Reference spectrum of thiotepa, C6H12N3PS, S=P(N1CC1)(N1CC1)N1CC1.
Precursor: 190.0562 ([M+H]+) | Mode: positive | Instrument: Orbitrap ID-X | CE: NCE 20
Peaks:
44.049; 4 / 56.049; 2 / 59.999; 3 / 62.945; 7
103.971; 7 / 105.987; 3 / 147.014; 100 / 190.056; 3
